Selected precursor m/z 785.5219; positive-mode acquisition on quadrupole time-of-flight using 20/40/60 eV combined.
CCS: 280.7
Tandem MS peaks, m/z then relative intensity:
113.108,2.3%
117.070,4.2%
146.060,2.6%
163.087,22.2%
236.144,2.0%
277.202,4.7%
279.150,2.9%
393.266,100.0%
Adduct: [2M+H]+
Formula: C24H32N4O
Fragments: 393.266 C24H33N4O+; 277.202 C15H25N4O+; 163.087 C9H11N2O+; 117.070 C9H9+
Smiles: CCN1CCN(Cc2ccc(CNC(=O)NC3CCc4ccccc43)cc2)CC1
Name: 3-(2,3-dihydro-1H-inden-1-yl)-1-({4-[(4-ethylpiperazin-1-yl)methyl]phenyl}methyl)urea
